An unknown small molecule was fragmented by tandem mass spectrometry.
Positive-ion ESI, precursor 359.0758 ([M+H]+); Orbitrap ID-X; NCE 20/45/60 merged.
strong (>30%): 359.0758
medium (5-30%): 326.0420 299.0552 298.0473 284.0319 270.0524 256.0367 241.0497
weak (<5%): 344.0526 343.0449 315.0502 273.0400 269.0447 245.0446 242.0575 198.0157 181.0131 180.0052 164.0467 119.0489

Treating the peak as [M+H]+ leaves a neutral of 359.0758 - 1.0073 = 358.0685 Da.
There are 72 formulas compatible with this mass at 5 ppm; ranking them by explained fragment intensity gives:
C18H14O8 -1.0 ppm, 100%
C12H15N4O7P +1.9 ppm, 100%
C11H17ClF2N4O3S +2.0 ppm, 100%
C11H14N6O6S -2.9 ppm, 100%
C13H15ClN4O6 +1.4 ppm, 98%
Fragment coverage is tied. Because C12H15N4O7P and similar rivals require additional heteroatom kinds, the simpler C18H14O8 is chosen (-1.0 ppm; RDBE 12).
Which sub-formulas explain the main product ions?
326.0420 C17H10O7+, loss of CH5O
315.0502 C16H11O7+, loss of C2H4O
299.0552 C16H11O6+, loss of C2H4O2
298.0473 C16H10O6+, loss of C2H5O2
284.0319 C15H8O6+, loss of C3H7O2
270.0524 C15H10O5+, loss of C3H5O3
269.0447 C15H9O5+, loss of C3H6O3
Compound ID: Dichotomitin; molecular formula C18H14O8; SMILES COc1c(O)cc(-c2coc3cc4c(c(O)c3c2=O)OCO4)cc1OC
Class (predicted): Isoflavonoids
